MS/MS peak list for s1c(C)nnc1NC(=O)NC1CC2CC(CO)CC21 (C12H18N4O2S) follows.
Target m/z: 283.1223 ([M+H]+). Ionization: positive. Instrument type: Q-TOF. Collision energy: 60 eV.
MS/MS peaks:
75.001 = 100 | 116.028 = 90 | 99.001 = 31 | 77.039 = 20 | 91.054 = 18 | 79.054 = 16 | 81.070 = 4 | 92.062 = 3
CCS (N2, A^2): 169.4
